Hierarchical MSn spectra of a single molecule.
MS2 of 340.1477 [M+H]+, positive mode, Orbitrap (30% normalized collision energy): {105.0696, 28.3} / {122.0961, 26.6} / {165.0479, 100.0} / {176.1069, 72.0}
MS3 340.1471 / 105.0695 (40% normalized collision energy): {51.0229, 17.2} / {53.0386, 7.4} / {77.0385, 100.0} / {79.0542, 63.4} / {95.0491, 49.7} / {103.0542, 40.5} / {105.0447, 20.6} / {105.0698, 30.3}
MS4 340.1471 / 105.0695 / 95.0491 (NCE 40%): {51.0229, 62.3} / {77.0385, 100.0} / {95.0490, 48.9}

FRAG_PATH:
C19H22N3OS+, minus C11H13N3OS gives C8H9+
formula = C19H21N3OS
smiles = C(#N)c1c(C)cc(C)nc1SCCC(=O)NCCc1ccccc1
